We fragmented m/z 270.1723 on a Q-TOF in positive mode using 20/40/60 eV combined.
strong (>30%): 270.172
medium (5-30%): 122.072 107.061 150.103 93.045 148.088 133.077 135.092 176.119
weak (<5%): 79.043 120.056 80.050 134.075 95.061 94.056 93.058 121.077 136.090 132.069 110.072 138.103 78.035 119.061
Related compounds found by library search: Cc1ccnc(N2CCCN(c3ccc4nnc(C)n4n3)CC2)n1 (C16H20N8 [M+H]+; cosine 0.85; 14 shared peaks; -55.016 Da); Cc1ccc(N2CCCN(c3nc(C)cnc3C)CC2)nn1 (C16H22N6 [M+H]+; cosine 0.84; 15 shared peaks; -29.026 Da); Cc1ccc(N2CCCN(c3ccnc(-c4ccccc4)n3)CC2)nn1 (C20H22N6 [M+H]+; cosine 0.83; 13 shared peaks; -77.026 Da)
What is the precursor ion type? [M+H]+
Which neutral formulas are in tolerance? C15H19N5 (+3.6 ppm), C11H24FNO5 (+4.4 ppm), C10H25FN3O2P (-6.8 ppm), C11H25ClFN3O (-7.4 ppm); 11 CHNOPSFCl formulas within 10 ppm
Elemental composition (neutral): C15H19N5
Peak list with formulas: 150.103 C8H12N3+; 122.072 C6H8N3+; 107.061 C6H7N2+
Notes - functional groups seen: pyridine, pyrimidine
Best-matching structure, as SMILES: Cc1cnc(N2CCCN(c3ccncc3)CC2)nc1
Assigned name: 1-(5-methylpyrimidin-2-yl)-4-(pyridin-4-yl)-1,4-diazepane
